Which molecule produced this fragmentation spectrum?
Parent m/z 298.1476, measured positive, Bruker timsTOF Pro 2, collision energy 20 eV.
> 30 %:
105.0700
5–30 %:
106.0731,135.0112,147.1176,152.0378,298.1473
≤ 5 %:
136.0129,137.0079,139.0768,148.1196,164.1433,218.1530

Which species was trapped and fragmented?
[M+H]+
Proposed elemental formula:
C15H23NO3S
SMILES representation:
CCC(Cc1ccc(C)cc1)NC(=O)CCS(C)(=O)=O
